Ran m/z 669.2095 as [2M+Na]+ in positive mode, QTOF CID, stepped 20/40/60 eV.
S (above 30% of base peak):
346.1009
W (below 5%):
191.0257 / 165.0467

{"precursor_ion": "C30H36F2N6NaO4S2+", "formula": "C15H18FN3O2S", "groups": "urea; benzene ring; thiazole; aryl fluoride", "smiles": "Cc1nc(CNC(=O)NCCOc2cccc(F)c2)sc1C", "name": "3-[(4,5-dimethyl-1,3-thiazol-2-yl)methyl]-1-[2-(3-fluorophenoxy)ethyl]urea"}
